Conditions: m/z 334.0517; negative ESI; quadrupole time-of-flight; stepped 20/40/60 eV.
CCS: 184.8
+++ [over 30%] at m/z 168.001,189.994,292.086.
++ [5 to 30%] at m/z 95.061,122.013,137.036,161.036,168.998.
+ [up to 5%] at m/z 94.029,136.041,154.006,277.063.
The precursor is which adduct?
[M-H]-
Determine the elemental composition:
C14H11ClFN5O2
Record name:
2-{[1-(3-chloro-2-fluorophenyl)-1H-1,2,3-triazol-4-yl]formamido}pent-4-ynamide
Proposed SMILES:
C#CCC(NC(=O)c1cn(-c2cccc(Cl)c2F)nn1)C(N)=O
